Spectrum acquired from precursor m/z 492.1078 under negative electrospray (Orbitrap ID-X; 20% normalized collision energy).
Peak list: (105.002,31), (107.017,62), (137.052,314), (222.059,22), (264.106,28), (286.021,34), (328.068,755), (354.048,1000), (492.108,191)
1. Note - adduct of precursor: [M-H]-
2. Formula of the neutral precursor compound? C22H24FN3O5S2
3. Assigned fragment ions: 354.048 C15H16NO5S2-, 328.068 C14H18NO4S2-, 286.021 C11H12NO4S2-, 137.052 C7H6FN2-, 107.017 C3H7O2S-, 105.002 C3H5O2S-
4. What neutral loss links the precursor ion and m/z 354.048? C7H7FN2
5. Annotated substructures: amide; sulfone; benzene ring; pyridine; aryl fluoride
6. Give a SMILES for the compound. CCCS(=O)(=O)c1c(S(=O)(=O)CCC)c2ccccn2c1C(=O)NN=Cc1cccc(F)c1
